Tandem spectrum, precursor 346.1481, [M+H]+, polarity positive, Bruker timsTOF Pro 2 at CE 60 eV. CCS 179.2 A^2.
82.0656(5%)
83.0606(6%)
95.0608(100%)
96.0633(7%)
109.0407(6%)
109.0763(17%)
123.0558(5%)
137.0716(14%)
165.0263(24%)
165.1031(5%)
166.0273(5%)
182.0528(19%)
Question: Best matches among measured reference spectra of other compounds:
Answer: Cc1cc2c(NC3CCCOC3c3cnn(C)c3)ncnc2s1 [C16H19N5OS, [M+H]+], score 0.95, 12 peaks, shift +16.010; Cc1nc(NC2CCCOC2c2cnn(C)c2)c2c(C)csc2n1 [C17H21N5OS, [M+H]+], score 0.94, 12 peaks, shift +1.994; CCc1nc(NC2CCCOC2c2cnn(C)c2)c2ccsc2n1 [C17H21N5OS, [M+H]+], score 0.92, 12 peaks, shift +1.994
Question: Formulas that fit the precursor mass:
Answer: C17H17F2N5O (+2.0 ppm), C10H28N5O2PS2 (-4.0 ppm), C10H23N3O10 (+7.2 ppm), C16H25ClFN3S (-9.7 ppm); 57 CHNOPSFCl formulas within 10 ppm
Question: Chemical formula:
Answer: C17H17F2N5O
Question: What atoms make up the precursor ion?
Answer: C17H18F2N5O+
Question: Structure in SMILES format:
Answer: Cn1cc(C2OCCCC2Nc2ncnc3cc(F)c(F)cc23)cn1
